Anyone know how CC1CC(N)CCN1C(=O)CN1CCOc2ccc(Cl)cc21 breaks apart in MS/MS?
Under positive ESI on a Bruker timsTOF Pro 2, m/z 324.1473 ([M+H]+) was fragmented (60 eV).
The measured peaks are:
-----
182.0374 [98]
167.0131 [6]
154.0063 [100]
146.0604 [19]
141.0106 [8]
126.9950 [33]
126.0111 [5]
125.0164 [3]
118.0655 [5]
111.0003 [5]
99.0002 [24]
91.0555 [4]
-----
